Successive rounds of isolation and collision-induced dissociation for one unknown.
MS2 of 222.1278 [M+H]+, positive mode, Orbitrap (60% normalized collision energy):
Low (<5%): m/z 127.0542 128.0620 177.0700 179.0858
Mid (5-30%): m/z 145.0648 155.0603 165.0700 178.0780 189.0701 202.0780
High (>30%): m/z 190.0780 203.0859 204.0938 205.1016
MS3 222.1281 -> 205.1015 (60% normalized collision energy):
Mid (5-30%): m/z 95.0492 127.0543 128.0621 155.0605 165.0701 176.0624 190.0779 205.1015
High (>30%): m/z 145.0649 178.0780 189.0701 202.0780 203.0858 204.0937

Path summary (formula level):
C16H16N+ -(H3N)-> C16H13+
Empirical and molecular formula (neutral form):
C16H15N
Top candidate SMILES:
CC12NC(Cc3ccccc31)c1ccccc12
